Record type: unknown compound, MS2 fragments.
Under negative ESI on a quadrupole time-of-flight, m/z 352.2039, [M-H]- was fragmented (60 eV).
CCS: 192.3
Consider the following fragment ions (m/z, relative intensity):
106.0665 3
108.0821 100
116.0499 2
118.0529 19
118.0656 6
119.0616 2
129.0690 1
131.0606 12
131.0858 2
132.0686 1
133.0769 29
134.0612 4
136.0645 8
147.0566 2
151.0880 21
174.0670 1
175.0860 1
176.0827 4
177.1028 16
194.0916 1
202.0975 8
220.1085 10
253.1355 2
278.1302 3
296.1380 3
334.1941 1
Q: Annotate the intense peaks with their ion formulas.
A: 151.0880 C8H11N2O-; 133.0769 C8H9N2-; 108.0821 C7H10N-
Q: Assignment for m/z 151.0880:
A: C8H11N2O-
Q: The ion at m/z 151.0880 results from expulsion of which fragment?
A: C13H15NO
Q: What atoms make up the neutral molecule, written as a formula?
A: C21H27N3O2
Q: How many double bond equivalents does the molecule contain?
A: 10
Q: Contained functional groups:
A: amide; benzene ring; pyrrolidine
Q: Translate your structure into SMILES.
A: CCc1c(C(=O)N2C(C)CC(c3ccccc3)C2C)[nH]c(C)c1C(N)=O
